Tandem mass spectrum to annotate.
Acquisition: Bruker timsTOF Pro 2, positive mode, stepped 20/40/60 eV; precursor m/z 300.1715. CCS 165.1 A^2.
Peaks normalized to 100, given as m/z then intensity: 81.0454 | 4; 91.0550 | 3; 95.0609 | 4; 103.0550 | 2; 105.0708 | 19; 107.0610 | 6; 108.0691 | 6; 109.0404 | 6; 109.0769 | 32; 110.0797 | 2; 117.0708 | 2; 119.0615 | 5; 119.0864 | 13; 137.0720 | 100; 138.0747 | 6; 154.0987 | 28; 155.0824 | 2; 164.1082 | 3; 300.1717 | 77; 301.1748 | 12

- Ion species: [M+H]+
- exact_mass_neutral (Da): 299.1634
- Assign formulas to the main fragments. 154.0987 C7H12N3O+, 137.0720 C7H9N2O+, 119.0864 C9H11+, 109.0769 C6H9N2+, 109.0404 C5H5N2O+, 108.0691 C6H8N2+, 107.0610 C6H7N2+, 105.0708 C8H9+
- Which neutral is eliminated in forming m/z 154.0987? C10H10O
- Deduce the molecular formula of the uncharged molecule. C17H21N3O2
- Detected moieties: amide, benzene ring, imidazole
- Any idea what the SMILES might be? Cc1ccccc1CCC(=O)NC1(c2ncc[nH]2)CCOC1
